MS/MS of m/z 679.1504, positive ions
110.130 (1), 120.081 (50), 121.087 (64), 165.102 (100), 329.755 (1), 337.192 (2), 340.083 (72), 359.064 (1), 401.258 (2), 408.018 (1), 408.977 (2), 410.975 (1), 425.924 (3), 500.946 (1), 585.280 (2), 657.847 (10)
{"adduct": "[2M+H]+", "formula": "C14H17N3O3S2", "groups": "amide; aniline nitrogen; sulfonamide; benzene ring; thiophene", "smiles": "CN(C)c1ccc(C(=O)NCc2ccc(S(N)(=O)=O)s2)cc1", "instrument": "Bruker timsTOF Pro 2", "collision_energy": "60 eV", "ccs": "288.1"}
